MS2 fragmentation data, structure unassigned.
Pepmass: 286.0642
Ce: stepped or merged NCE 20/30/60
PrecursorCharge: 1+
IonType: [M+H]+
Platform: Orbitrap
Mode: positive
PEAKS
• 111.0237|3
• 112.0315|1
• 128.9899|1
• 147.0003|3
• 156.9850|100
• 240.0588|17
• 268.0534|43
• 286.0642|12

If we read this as [M+H]+, the neutral should be 286.0642 - 1.0073 = 285.0569 Da.
Of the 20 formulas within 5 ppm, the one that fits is C13H13ClFNO3 (+0.4 ppm, RDBE 7).
Interpreting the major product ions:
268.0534 C13H12ClFNO2+, loss of water (H2O)
240.0588 C12H12ClFNO+, loss of formic acid (or H2O + CO) (CH2O2)
156.9850 C7H3ClFO+, loss of C6H11NO2
Explained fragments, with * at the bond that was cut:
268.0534 *C(=O)C1CCCN(C(=O)c2cc(Cl)ccc2F)C1
240.0588 *C1CCCN(C(=O)c2cc(Cl)ccc2F)C1
156.9850 *C(=O)c1cc(Cl)ccc1F
Formula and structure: C13H13ClFNO3; O=C(O)C1CCCN(C(=O)c2cc(Cl)ccc2F)C1
